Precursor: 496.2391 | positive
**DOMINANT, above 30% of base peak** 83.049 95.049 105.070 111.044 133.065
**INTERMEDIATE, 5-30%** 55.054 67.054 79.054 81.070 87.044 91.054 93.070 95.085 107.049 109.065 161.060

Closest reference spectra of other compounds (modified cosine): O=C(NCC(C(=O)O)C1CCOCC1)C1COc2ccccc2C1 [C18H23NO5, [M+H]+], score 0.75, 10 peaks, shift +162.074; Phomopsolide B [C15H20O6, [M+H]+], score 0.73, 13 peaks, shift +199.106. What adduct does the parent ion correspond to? [M+NH4]+. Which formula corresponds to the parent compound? C21H34O12. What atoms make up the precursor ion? C21H38NO12+. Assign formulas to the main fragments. 133.065 C9H9O+; 111.044 C6H7O2+; 105.070 C8H9+; 95.049 C6H7O+; 83.049 C5H7O+. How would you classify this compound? Prenol lipids / Terpene glycosides. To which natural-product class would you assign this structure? Terpenoids > Monoterpenoids. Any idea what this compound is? Kanokoside B. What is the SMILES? CC(C)CC(=O)OC1OC=C(COC2OC(CO)C(O)C(O)C2O)C2CC(O)C(O)(CO)C12. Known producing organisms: Viburnum suspensum, Viburnum tinus. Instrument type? Orbitrap ID-X. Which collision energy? 60% (normalized).
